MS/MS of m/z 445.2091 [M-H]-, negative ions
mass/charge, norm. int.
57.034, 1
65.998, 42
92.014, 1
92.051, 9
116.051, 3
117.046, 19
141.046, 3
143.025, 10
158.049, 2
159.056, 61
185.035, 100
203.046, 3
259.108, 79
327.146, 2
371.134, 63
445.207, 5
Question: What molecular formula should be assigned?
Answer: C22H30N4O6
Question: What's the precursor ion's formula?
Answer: C22H29N4O6-
Question: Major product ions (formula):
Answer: 371.134 C18H19N4O5-, 259.108 C14H15N2O3-, 185.035 C10H5N2O2-, 159.056 C9H7N2O-, 141.046 C9H5N2-, 117.046 C7H5N2-, 92.051 C6H6N-, 65.998 C3NO-
Question: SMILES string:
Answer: CC(C)(C)OC(=O)Nc1ccc(-c2cc(C(=O)NCCCCCCC(=O)NO)no2)cc1
Question: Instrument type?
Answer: Orbitrap ID-X
Question: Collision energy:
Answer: stepped or merged NCE 15/20/60
